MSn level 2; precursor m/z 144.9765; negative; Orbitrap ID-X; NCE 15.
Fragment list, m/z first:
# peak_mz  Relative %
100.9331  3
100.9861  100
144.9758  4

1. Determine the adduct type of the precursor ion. [M-H]-
2. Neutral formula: C5H3FO2S
3. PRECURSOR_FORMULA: C5H2FO2S-
4. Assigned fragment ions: 100.9861 C4H2FS-
5. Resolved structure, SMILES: O=C(O)c1cc(F)cs1
